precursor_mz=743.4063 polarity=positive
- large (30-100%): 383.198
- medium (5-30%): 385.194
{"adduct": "[2M+Na]+", "formula": "C17H32N2O4S", "instrument": "Bruker timsTOF Pro 2", "collision_energy": "60 eV", "ccs": "257.6"}
